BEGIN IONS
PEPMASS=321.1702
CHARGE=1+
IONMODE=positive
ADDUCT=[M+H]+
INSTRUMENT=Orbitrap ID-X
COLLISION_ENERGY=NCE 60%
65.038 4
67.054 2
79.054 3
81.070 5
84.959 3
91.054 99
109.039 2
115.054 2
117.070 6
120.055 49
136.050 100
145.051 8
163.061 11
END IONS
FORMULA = C19H20N4O
SMILES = O=C(NCC1(Cc2ccccc2)CCC1)c1nccn2ccnc12
